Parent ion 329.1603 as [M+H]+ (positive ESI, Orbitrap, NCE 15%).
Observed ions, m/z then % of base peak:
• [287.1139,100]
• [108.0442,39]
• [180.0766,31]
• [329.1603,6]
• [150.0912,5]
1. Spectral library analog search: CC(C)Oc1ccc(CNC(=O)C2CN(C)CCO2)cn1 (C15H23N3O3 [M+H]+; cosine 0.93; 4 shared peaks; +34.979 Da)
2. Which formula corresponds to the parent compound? C17H20N4O3
3. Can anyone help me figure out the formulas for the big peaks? 287.1139 C14H15N4O3+; 180.0766 C8H10N3O2+; 150.0912 C9H12NO+; 108.0442 C6H6NO+
4. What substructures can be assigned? amide; pyridine
5. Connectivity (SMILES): CC(C)Oc1ncccc1CNC(=O)c1cc2c(nn1)CCOC2
